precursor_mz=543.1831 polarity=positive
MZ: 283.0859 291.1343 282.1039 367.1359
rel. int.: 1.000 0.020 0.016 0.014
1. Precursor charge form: [2M+Na]+
2. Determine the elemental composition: C14H13FN2O2
3. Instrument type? Bruker timsTOF Pro 2
4. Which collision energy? 40 eV
5. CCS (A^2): 216.7
